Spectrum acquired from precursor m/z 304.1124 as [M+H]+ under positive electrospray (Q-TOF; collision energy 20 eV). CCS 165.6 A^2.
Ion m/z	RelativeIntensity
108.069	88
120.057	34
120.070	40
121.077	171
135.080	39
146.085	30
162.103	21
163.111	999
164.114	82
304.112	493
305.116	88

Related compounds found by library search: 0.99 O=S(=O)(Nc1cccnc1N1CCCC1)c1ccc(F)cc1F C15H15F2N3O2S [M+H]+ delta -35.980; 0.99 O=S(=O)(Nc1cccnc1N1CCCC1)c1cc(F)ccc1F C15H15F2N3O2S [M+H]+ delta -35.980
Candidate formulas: C7H19ClFN7OS (+2.3 ppm), C14H22ClNO2S (-2.8 ppm), C15H17N3O2S (+3.2 ppm), C12H15F2N3O4 (+6.8 ppm); 45 CHNOPSFCl formulas within 10 ppm
Which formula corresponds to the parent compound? C15H17N3O2S
Identify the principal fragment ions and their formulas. 121.077 C7H9N2+; 120.070 C7H8N2+; 108.069 C6H8N2+
Q: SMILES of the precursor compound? O=S(=O)(Nc1cccnc1N1CCCC1)c1ccccc1
